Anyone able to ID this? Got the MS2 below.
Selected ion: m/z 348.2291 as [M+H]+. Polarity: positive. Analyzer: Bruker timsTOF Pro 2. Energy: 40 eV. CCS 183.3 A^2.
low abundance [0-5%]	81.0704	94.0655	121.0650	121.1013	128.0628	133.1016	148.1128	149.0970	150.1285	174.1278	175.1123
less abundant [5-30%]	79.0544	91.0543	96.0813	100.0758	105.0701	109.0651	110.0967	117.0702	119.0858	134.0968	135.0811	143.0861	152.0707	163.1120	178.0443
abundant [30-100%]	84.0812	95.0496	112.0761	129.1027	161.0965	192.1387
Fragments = 129.1027 C6H13N2O+; 112.0761 C6H10NO+; 95.0496 C6H7O+
Diagnostic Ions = 84.0812 = tetrahydropyridinium (piperidine type)
Formula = C19H29N3O3
Groups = amide; tertiary amine; piperidine; furan
Smiles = Cc1ccc(C2CCCCCN2CC(=O)N2CCCC(C(N)=O)C2)o1
